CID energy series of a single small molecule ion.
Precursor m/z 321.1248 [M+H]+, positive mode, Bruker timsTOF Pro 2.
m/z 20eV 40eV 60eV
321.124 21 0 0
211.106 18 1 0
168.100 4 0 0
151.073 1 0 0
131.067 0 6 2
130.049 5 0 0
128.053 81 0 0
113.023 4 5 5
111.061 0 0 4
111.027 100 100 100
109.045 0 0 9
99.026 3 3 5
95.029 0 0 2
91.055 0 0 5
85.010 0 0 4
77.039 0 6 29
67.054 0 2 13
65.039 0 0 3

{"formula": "C14H19F3N2OS", "smiles": "O=C(NCCc1cccs1)NC1CCC(C(F)(F)F)CC1"}
